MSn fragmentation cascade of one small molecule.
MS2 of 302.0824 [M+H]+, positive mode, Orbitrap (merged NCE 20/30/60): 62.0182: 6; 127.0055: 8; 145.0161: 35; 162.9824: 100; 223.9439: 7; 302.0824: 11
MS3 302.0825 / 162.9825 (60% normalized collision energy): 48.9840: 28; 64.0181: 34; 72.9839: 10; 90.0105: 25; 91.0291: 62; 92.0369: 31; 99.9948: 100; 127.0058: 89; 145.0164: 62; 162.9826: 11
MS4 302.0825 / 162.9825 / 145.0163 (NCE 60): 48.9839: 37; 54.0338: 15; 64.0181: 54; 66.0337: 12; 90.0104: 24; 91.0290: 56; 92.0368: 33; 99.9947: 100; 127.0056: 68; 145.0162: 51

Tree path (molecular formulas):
C13H18Cl2N3O+, minus C8H13NO gives C5H5Cl2N2+
FORMULA	C13H17Cl2N3O
SMILES	O=C(Nc1cc(Cl)nc(Cl)c1)NC1CCCCCC1
